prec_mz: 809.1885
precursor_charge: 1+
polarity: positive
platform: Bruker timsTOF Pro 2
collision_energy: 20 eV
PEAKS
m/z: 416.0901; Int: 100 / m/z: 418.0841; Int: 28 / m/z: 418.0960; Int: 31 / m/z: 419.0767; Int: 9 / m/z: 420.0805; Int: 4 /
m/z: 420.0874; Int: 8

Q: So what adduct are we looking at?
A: [2M+Na]+
Q: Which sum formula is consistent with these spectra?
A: C19H21Cl2N3O2
Q: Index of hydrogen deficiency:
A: 10
